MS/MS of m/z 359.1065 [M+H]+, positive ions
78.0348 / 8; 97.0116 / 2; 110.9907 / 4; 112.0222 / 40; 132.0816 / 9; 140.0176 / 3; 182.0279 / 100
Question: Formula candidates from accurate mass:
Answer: C14H21ClF2O6 (-0.7 ppm), C18H18N2O4S (+1.4 ppm), C17H23ClO4S (-3.7 ppm), C11H12F6N6O (+4.3 ppm), C15H28Cl2OS2 (+9.4 ppm); 118 CHNOPSFCl formulas within 10 ppm
Question: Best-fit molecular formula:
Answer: C18H18N2O4S
Question: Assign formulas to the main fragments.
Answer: 182.0279 C8H8NO2S+, 132.0816 C9H10N+, 112.0222 C5H6NS+
Question: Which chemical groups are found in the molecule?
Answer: carboxylic acid; amide; benzene ring; thiophene
Question: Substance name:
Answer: 2-[5-(acetamidomethyl)thiophene-2-carbonyl]-1,2,3,4-tetrahydroisoquinoline-3-carboxylic acid
Question: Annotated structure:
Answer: CC(=O)NCc1ccc(C(=O)N2Cc3ccccc3CC2C(=O)O)s1
Question: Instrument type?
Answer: Bruker timsTOF Pro 2
Question: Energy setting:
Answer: stepped 20/40/60 eV
Question: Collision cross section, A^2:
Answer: 183.3
